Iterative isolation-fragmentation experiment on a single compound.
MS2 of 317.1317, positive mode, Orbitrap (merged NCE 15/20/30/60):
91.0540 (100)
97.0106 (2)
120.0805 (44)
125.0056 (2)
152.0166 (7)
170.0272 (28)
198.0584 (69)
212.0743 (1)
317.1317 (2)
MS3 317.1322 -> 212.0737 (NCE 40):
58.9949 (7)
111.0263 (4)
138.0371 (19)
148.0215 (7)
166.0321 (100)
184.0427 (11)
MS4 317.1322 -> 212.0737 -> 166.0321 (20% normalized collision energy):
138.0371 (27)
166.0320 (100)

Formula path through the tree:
C17H21N2O2S+ -(C7H7N)-> C10H14NO2S+ -(C2H6O)-> C8H8NOS+
- Precursor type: [M+H]+
- what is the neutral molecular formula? C17H20N2O2S
- Which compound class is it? Thienopyridines
- Identity: Tinoridine
- Canonical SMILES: CCOC(=O)c1c(N)sc2c1CCN(Cc1ccccc1)C2
